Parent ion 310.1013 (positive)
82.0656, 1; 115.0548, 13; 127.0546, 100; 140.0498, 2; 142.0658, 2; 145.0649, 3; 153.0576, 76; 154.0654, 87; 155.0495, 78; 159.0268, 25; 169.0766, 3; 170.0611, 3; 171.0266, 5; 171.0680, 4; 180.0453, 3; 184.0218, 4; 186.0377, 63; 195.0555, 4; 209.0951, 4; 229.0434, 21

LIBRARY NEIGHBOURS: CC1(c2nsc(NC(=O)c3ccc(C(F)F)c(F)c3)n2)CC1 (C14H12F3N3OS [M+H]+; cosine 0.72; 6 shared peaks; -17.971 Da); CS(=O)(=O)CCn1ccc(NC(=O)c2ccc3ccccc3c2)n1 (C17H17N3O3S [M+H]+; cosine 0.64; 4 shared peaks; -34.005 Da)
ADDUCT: [M+H]+
NEUTRAL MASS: 309.0936
CANDIDATE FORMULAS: C17H15N3OS (+1.4 ppm), C22H12FN (-4.4 ppm), C12H21FNO3PS (-7.6 ppm); 48 CHNOPSFCl formulas within 10 ppm
FORMULA: C17H15N3OS
SMILES: c1cc2ccccc2cc1-c1nnc(SC(C)CCC#N)o1
INSTRUMENT: Bruker timsTOF Pro 2
COLLISION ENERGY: 40 eV
CCS: 251.3
